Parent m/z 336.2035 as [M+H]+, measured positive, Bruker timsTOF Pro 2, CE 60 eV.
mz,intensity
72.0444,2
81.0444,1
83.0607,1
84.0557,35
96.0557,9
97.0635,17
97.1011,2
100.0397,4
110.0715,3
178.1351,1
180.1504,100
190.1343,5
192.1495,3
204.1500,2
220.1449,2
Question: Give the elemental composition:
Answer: C16H25N5O3
Question: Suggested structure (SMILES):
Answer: CC(=O)NCC(=O)NCC(=O)Nc1cc(CC2CCCCC2)n[nH]1
Question: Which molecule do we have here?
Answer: N-({[3-(cyclohexylmethyl)-1H-pyrazol-5-yl]carbamoyl}methyl)-2-acetamidoacetamide
